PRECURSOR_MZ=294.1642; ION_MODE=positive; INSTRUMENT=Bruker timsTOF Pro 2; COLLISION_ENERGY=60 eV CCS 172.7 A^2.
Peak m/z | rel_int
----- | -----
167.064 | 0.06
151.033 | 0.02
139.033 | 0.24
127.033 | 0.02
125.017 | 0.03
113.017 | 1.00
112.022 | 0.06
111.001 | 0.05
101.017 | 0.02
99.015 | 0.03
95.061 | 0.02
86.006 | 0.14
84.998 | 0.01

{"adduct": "[M+H]+", "neutral_mass": "293.1562", "fragments": "167.064 C8H11N2S+; 139.033 C6H7N2S+; 113.017 C4H5N2S+; 112.022 C5H6NS+; 111.001 C4H3N2S+; 86.006 C3H4NS+", "formula": "C15H23N3OS", "groups": "amide, aniline nitrogen, piperidine, thiazole", "smiles": "CC1(C)CC(C(=O)NC2CCN(c3nccs3)CC2)C1"}
